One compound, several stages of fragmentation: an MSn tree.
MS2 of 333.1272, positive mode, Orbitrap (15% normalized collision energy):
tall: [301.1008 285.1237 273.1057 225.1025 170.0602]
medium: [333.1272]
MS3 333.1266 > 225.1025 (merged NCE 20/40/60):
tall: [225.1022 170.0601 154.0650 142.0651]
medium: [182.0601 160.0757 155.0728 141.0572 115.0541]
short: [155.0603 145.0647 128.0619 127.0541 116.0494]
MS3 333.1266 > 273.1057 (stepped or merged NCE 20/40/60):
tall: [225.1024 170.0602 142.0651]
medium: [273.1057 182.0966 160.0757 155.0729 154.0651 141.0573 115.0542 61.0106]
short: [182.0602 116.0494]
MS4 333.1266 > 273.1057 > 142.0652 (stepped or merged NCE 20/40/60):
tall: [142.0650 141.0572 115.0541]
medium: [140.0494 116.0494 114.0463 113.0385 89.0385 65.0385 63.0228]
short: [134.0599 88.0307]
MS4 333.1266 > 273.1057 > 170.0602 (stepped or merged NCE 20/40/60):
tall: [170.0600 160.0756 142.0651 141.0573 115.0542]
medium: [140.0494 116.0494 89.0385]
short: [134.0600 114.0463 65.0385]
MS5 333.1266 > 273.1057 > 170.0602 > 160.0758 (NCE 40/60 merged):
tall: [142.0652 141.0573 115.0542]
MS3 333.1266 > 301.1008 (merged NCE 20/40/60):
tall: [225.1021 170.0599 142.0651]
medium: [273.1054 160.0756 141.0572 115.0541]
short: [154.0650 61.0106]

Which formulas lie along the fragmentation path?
C17H21N2O3S+ -(C3H8O2S)-> C14H13N2O+
C17H21N2O3S+ -(C2H4O2)-> C15H17N2OS+ -(C5H9NOS)-> C10H8N+
C17H21N2O3S+ -(C2H4O2)-> C15H17N2OS+ -(C4H9NS)-> C11H8NO+
C17H21N2O3S+ -(CH4O)-> C16H17N2O2S+
1. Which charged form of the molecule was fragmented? [M+H]+
2. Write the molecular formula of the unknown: C17H20N2O3S
3. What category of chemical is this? Organic acids and derivatives > Carboxylic acids and derivatives > Amino acids, peptides, and analogues
4. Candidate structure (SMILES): COC(=O)C(CCSC)NC(=O)c1cccc(-n2cccc2)c1
